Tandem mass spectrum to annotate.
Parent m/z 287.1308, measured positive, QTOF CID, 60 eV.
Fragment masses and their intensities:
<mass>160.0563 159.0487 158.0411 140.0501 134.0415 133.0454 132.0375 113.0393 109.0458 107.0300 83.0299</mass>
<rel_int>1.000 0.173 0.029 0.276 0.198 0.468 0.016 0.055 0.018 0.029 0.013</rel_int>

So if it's [M+H]+, the molecule itself is 287.1308 - 1.0073 = 286.1235 Da.
Note: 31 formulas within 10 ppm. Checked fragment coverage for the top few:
C14H22O4S -1.2 ppm, 74%
C15H15FN4O +1.9 ppm, 100%
C8H23N4O3PS +2.4 ppm, 76%
C7H19FN6O3S +4.1 ppm, 76%
C8H12F2N10 +7.3 ppm, 100%
No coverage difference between C15H15FN4O and C8H12F2N10 was observed; formula = C15H15FN4O (+1.9 ppm, RDBE 10).
Assign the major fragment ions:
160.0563 C10H7FN+, loss of C5H9N3O
159.0487 C10H6FN+, loss of C5H10N3O
Confirmed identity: N-[(6-fluoroquinolin-8-yl)methyl]-5-propyl-1,3,4-oxadiazol-2-amine, C15H15FN4O, CCCc1nnc(NCc2cc(F)cc3cccnc23)o1
